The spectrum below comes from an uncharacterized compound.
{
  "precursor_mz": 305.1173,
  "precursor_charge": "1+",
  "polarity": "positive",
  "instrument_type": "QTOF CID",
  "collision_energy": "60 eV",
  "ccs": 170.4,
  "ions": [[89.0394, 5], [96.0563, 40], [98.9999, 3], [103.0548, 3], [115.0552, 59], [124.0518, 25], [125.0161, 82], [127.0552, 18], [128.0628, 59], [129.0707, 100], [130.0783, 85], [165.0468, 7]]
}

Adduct [M+H]+ -> M = 305.1173 - 1.0073 = 304.1100 Da
Accurate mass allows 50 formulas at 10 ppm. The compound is C15H17ClN4O (+3.1 ppm, 9 rings plus double bonds).
The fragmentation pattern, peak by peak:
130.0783 C10H10+, loss of C5H8ClN4O
129.0707 C10H9+, loss of C5H9ClN4O
128.0628 C10H8+, loss of C5H10ClN4O
127.0552 C10H7+, loss of C5H11ClN4O
125.0161 C7H6Cl+, loss of C8H12N4O; chlorobenzyl
115.0552 C9H7+, loss of C6H11ClN4O
96.0563 C4H6N3+, loss of C11H12ClNO
What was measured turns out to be Cc1n[nH]c(CC(=O)N2CCCC2c2ccccc2Cl)n1, i.e. C15H17ClN4O.
